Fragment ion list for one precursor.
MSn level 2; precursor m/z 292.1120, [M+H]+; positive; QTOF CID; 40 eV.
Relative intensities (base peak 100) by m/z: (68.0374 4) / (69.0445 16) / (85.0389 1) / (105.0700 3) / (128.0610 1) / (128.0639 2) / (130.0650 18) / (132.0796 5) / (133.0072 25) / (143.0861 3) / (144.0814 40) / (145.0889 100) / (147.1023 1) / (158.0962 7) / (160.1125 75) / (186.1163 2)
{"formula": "C14H17N3O2S", "smiles": "[nH]1cc(S(=O)(=O)N2CCCc3c(C)cc(C)cc32)cn1"}
